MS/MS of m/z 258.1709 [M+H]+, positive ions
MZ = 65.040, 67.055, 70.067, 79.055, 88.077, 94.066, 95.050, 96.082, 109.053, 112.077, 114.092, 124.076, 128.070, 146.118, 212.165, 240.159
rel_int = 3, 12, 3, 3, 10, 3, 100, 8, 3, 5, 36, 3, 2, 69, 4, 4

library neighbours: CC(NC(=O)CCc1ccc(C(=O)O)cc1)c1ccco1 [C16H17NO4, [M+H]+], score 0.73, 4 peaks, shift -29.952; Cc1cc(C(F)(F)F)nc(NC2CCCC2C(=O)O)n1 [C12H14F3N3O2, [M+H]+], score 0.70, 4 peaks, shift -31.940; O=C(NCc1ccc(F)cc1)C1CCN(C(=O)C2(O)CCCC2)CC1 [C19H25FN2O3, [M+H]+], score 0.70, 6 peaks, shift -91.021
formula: C13H23NO4
smiles: COCC1CN(C(=O)C2CC(C)(O)C2)CC(C)O1
instrument: Bruker timsTOF Pro 2
collision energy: 40 eV
ccs: 157.7
